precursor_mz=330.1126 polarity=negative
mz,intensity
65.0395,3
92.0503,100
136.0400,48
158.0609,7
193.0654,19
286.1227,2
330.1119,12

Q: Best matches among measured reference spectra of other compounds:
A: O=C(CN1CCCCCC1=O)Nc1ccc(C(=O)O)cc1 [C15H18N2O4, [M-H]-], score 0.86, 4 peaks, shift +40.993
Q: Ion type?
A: [M-H]-
Q: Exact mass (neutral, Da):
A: 331.1208
Q: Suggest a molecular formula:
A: C21H17NO3
Q: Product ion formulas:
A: 193.0654 C14H9O-, 158.0609 C10H8NO-, 136.0400 C7H6NO2-, 92.0503 C6H6N-
Q: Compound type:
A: Benzenoids > Benzene and substituted derivatives > Benzoic acids and derivatives
Q: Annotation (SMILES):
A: CC(=CC(=O)Nc1ccccc1C(=O)O)c1ccc2ccccc2c1
Q: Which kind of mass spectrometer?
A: Orbitrap ID-X, MSn scans merged into one pseudo-MS2
Q: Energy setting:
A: NCE 20/30/40/60 merged
